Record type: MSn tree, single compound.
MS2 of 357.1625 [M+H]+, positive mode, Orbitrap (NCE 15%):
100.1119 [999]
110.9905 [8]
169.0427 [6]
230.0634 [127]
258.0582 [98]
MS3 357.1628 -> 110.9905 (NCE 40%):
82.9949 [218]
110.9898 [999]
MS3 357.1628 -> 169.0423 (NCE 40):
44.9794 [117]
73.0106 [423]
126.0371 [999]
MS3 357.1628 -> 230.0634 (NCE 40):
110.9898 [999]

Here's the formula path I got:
C20H25N2O2S+ -(C15H22N2O)-> C5H3OS+
C20H25N2O2S+ -(C13H16O)-> C7H9N2OS+
C20H25N2O2S+ -(C7H13NO)-> C13H12NOS+
From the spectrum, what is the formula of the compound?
C20H24N2O2S
Molecular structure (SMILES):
CC(C)C1CN(C(=O)C(Cc2ccccc2)NC(=O)c2cccs2)C1
